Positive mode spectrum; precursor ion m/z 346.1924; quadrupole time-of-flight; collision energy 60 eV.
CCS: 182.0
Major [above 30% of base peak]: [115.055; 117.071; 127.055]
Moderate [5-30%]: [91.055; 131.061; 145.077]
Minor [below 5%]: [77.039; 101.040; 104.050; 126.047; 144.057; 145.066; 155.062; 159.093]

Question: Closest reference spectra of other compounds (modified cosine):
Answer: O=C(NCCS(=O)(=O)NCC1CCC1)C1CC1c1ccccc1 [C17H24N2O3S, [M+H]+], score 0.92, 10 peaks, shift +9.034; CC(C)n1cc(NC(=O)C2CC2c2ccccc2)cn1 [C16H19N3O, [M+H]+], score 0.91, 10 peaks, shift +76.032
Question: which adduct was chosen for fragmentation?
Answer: [M+H]+
Question: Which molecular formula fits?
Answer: C22H23N3O
Question: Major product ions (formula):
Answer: 127.055 C10H7+, 117.071 C9H9+, 115.055 C9H7+
Question: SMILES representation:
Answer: N#Cc1ccccc1N1CCCN(C(=O)C2CC2c2ccccc2)CC1
Question: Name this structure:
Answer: 2-[4-(2-phenylcyclopropanecarbonyl)-1,4-diazepan-1-yl]benzonitrile
